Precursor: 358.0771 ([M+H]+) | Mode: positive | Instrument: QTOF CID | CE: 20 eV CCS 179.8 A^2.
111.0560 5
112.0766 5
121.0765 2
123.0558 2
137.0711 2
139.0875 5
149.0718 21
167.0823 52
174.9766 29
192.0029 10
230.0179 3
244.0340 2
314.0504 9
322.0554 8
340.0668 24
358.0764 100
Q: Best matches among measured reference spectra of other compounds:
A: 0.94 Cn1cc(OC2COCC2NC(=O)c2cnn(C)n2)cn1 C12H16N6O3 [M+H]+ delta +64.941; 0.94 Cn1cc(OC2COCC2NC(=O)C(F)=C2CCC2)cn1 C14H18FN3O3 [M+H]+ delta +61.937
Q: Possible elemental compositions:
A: C15H14ClF2N3O3 (+1.8 ppm), C15H11N5O6 (-3.1 ppm), C8H16F5N5OS2 (-5.1 ppm), C13H11ClF3N7 (-5.1 ppm); 116 CHNOPSFCl formulas within 10 ppm
Q: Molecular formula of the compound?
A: C15H14ClF2N3O3
Q: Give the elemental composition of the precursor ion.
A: C15H15ClF2N3O3+
Q: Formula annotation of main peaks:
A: 340.0668 C15H13ClF2N3O2+; 322.0554 C15H11ClF2N3O+; 314.0504 C13H11ClF2N3O2+; 192.0029 C7H5ClF2NO+; 174.9766 C7H2ClF2O+
Q: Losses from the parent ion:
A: H2O (water) to 340.0668, H4O2 (two waters) to 322.0554
Q: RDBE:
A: 9
Q: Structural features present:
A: amide; benzene ring; pyrazole; aryl fluoride; aryl chloride
Q: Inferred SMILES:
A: Cn1cc(OC2COCC2NC(=O)c2cc(F)c(Cl)cc2F)cn1
